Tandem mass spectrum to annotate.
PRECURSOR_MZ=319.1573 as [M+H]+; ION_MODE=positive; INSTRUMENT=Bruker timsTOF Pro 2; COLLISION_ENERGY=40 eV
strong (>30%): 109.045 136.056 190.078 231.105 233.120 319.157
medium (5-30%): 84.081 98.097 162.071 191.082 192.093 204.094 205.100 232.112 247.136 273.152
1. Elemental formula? C16H19FN4O2
2. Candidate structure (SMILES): O=C(O)C(CC)N1CCn2c(Cc3ccccc3F)nnc2C1
